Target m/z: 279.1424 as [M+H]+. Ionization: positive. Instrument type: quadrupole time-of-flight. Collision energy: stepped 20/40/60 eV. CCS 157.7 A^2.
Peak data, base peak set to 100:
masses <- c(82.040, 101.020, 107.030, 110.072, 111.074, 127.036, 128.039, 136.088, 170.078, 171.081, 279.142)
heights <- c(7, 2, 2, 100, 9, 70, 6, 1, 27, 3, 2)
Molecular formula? C14H16F2N4. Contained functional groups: secondary amine, benzene ring, aryl fluoride. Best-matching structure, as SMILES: C(C)(NCc1c(F)cccc1F)c1nnc2n1CCC2.
